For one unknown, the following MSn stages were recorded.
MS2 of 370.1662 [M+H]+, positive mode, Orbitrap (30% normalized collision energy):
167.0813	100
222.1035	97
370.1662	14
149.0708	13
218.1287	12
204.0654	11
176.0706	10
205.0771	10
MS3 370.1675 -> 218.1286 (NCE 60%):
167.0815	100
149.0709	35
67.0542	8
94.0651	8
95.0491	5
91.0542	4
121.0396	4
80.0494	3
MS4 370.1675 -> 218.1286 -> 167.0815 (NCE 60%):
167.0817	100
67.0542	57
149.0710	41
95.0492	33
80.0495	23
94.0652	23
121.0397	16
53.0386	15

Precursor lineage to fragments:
C19H21FN5O2+ -(C7H5FN2O)-> C12H16N3O+
Top-ranked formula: C19H20FN5O2. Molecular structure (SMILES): c12[nH]nc(C(=O)N3CCC(Nc4nc5c(F)cccc5o4)C3)c1CCCC2.
